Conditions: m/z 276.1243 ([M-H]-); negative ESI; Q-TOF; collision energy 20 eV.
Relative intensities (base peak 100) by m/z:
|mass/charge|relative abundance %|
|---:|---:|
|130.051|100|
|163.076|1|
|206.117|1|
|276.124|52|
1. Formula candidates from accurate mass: C15H19NO4 (+0.6 ppm), C10H20ClN5O2 (+3.7 ppm), C10H19F4NO3 (+5.3 ppm), C16H20FNS (+5.5 ppm); 15 CHNOPSFCl formulas within 10 ppm
2. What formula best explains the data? C15H19NO4
3. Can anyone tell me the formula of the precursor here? C15H18NO4-
4. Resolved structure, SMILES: CC(CC(=O)N1CCOC(C(=O)O)C1)c1ccccc1
5. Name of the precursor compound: 4-(3-phenylbutanoyl)morpholine-2-carboxylic acid
